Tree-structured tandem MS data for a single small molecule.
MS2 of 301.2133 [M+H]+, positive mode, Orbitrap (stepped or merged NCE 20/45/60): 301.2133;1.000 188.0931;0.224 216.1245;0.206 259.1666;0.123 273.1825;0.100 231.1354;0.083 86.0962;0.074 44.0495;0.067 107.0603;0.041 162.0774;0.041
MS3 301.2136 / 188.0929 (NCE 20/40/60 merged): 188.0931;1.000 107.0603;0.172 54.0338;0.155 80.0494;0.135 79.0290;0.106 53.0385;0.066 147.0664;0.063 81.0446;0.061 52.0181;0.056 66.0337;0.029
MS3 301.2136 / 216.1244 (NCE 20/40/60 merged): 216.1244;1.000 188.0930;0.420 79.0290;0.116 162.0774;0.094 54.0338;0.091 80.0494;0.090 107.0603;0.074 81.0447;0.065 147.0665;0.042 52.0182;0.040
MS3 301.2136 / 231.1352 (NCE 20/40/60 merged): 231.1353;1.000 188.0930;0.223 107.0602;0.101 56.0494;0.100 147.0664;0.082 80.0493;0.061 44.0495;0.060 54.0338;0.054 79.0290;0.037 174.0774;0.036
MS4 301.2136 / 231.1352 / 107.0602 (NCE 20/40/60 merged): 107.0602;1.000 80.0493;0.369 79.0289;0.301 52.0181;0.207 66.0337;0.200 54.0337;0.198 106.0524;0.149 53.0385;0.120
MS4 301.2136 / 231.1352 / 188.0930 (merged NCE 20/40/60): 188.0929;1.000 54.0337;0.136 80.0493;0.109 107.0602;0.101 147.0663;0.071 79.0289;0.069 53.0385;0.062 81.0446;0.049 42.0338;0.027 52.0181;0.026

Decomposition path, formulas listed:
C16H25N6+, minus C7H15N gives C9H10N5+
C16H25N6+, minus C5H11N gives C11H14N5+
C16H25N6+, minus C5H10 gives C11H15N6+, minus C2H5N gives C9H10N5+
- Which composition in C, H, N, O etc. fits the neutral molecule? C16H24N6
- Deduced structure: CC(C)N1CCN(c2ccc3nnc(C4CCC4)n3n2)CC1
- Can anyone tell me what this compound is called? 1-{3-CYCLOBUTYL-[1,2,4]TRIAZOLO[4,3-B]PYRIDAZIN-6-YL}-4-(PROPAN-2-YL)PIPERAZINE
